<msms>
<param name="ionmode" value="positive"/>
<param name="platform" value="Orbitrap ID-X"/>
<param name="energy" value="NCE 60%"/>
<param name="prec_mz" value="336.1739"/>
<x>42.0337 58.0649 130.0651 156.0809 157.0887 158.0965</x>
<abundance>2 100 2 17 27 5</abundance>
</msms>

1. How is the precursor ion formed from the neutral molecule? [M+H]+
2. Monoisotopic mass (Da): 335.1667
3. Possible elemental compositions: C17H25N3O2S (-0.4 ppm), C15H27FNO4P (+1.3 ppm), C14H23F2N3O4 (+2.9 ppm), C12H25F4N3OS (+3.5 ppm); 16 CHNOPSFCl formulas within 5 ppm
4. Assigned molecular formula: C17H25N3O2S
5. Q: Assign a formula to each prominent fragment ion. 158.0965 C11H12N+; 157.0887 C11H11N+; 156.0809 C11H10N+; 58.0649 C3H8N+
6. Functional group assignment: tertiary amine; sulfonamide; benzene ring; indole; pyrrolidine
7. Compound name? Almotriptan
8. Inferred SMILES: CN(C)CCc1c[nH]c2ccc(CS(=O)(=O)N3CCCC3)cc12
